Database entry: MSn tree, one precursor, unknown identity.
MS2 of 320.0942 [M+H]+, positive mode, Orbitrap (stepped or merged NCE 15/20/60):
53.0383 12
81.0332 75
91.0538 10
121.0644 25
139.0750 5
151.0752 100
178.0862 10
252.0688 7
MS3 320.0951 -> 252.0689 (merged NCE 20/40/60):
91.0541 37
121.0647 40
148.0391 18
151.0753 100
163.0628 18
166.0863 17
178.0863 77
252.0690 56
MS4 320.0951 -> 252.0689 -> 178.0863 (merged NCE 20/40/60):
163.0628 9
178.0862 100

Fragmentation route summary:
C16H18NO4S+ -(C4H4O)-> C12H14NO3S+ -(C2H2OS)-> C10H12NO2+
Formula: C16H17NO4S
Smiles: COc1ccc(OC)c(C2SCC(=O)N2Cc2ccco2)c1
Name: 2-(2,5-dimethoxyphenyl)-3-(2-furylmethyl)-1,3-thiazolidin-4-one
